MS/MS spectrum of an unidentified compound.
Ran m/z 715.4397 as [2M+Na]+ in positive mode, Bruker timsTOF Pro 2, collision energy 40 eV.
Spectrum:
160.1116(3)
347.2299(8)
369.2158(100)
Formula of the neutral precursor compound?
C20H30N2O3
Q: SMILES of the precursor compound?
CN(CC1(O)CCN(Cc2ccccc2)C1)C(=O)C1(O)CC(C)(C)C1
